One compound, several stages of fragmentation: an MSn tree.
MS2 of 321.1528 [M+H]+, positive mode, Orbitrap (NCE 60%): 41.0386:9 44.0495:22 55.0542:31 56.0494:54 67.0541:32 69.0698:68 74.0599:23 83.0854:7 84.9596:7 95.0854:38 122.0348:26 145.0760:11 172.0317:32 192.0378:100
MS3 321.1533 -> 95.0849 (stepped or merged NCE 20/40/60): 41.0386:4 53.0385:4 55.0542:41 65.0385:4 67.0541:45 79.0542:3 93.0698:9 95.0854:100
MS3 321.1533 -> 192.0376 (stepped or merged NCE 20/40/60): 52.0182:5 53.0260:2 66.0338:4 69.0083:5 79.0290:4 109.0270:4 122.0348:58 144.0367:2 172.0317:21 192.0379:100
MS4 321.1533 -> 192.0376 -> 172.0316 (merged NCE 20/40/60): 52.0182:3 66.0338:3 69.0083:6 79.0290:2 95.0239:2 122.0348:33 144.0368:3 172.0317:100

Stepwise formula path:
C13H20F3N4O2+ -(C6H9F3N4O2)-> C7H11+
C13H20F3N4O2+ -(C7H15NO)-> C6H5F3N3O+ -(FH)-> C6H4F2N3O+
Question: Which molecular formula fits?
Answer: C13H19F3N4O2
Question: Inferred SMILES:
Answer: CC1(C)CC(NC(=O)Nc2ccn(CC(F)(F)F)n2)CCO1
